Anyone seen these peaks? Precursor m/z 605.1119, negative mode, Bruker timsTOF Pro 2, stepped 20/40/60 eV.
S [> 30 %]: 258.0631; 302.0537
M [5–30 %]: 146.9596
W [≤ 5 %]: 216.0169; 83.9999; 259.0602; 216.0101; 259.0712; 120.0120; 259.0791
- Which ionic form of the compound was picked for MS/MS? [2M-H]-
- Which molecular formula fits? C12H17NO4S2
- Total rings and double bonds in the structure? 5
- Which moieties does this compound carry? carboxylic acid, sulfonamide, thiophene
- Please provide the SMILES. CC(C)N(CC1CC1)S(=O)(=O)c1csc(C(=O)O)c1
- What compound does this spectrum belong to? 4-[(cyclopropylmethyl)(propan-2-yl)sulfamoyl]thiophene-2-carboxylic acid
